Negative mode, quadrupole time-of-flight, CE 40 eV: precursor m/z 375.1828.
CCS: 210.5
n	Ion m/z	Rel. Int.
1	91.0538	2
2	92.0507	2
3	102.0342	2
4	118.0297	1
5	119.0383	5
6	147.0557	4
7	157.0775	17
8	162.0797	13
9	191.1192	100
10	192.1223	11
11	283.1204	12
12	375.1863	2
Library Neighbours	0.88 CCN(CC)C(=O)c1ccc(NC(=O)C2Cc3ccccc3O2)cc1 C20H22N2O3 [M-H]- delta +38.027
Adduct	[M-H]-
Formula	C22H24N4O2
Smiles	CCN(CC)C(=O)c1ccc(NC(=O)c2cnn(Cc3ccccc3)c2)cc1
